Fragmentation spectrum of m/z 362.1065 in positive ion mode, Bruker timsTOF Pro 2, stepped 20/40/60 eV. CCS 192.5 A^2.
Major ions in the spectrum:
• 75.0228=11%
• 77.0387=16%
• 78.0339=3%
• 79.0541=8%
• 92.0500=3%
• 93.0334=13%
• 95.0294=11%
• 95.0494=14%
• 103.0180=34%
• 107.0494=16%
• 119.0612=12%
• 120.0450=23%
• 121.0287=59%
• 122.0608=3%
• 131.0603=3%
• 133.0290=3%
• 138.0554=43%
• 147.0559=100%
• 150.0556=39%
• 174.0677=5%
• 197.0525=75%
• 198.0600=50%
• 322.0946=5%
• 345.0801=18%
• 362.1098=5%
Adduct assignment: [M+H]+
Observed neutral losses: H3N (ammonia) to 345.0801
Elemental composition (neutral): C16H13F2N5O3
Enter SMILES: NC(=O)c1ccc(OCc2nnnn2-c2ccc(OC(F)F)cc2)cc1
